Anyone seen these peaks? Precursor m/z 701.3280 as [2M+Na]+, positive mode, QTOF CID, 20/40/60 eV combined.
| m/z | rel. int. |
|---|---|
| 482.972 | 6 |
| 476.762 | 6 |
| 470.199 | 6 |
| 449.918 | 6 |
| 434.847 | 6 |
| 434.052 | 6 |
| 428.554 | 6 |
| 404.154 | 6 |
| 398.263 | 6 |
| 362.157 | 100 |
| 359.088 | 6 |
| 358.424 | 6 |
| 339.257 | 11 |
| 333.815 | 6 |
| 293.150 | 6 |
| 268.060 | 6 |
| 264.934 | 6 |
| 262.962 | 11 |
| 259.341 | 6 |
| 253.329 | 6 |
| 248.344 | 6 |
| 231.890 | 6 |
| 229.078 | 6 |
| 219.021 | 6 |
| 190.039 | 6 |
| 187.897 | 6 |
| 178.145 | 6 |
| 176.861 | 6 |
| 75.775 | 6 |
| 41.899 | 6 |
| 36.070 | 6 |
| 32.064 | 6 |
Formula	C18H21N5O2
Smiles	Cc1cc(C#N)ccc1C(=O)N1CCCC(O)(Cc2nncn2C)C1
Name	4-{3-hydroxy-3-[(4-methyl-4H-1,2,4-triazol-3-yl)methyl]piperidine-1-carbonyl}-3-methylbenzonitrile
